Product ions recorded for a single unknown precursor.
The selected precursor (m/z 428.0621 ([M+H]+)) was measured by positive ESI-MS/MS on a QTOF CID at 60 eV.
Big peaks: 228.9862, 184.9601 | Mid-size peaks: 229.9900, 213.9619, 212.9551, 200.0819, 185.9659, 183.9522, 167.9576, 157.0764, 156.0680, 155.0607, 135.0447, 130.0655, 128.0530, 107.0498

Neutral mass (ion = [M+H]+): 428.0621 - 1.0073 = 427.0548 Da.
Allowing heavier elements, C20H18BrN3O3 fits at +3.9 ppm (RDBE 13).
Interpretation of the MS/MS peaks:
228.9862 C9H10BrO2+, loss of C11H9N3O
212.9551 C8H6BrO2+, loss of C12H13N3O
200.0819 C11H10N3O+, loss of C9H9BrO2
184.9601 C7H6BrO+, loss of C13H13N3O2
157.0764 C10H9N2+, loss of C10H10BrNO3
156.0680 C10H8N2+, loss of C10H11BrNO3
107.0498 C7H7O+, loss of C13H12BrN3O2; hydroxybenzyl
Interpreted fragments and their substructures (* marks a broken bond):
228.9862 *Cc1cc(OC)c(OC)cc1Br
212.9551 *c1cc(OC)c(OC)cc1Br
200.0819 *NC(=O)c1cnnc(-c2ccccc2)c1
157.0764 *c1cnnc(-c2ccccc2)c1
On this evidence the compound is N-[(2-bromo-4,5-dimethoxyphenyl)methyl]-6-phenylpyridazine-4-carboxamide (C20H18BrN3O3), SMILES COc1cc(Br)c(CNC(=O)c2cnnc(-c3ccccc3)c2)cc1OC.
